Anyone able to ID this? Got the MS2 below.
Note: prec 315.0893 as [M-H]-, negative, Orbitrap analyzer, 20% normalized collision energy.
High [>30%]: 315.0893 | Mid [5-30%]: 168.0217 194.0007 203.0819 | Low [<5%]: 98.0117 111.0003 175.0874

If [M-H]- is correct, the neutral compound is 315.0893 + 1.0073 = 316.0966 Da.
Elemental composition C17H17ClN2O2 (-4.0 ppm, RDBE 10), picked from 33 formulas within 5 ppm.
Taking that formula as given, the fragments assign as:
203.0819 C11H11N2O2-, loss of C6H5Cl
194.0007 C9H5ClNO2-, loss of C8H11N
168.0217 C8H7ClNO-, loss of C9H9NO
Spectrum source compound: CC(NC(=O)CNC(=O)c1cccc(Cl)c1)c1ccccc1, C17H17ClN2O2.
Stereochemistry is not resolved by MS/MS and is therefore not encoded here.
